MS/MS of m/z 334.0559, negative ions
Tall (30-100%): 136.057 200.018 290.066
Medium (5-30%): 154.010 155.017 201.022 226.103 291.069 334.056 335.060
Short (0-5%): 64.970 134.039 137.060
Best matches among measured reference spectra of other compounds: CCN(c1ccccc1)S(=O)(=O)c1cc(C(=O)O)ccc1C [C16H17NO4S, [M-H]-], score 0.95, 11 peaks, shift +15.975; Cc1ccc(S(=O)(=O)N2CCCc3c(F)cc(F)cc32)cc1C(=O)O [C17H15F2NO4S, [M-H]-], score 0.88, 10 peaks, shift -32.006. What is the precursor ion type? [M-H]-. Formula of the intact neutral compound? C16H14FNO4S. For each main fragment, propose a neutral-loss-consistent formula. 290.066 C15H13FNO2S-; 200.018 C8H7FNO2S-; 136.057 C8H7FN-. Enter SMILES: Cc1ccc(S(=O)(=O)N2CCc3ccc(F)cc32)cc1C(=O)O. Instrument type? Bruker timsTOF Pro 2. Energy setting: 20 eV. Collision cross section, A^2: 172.2.
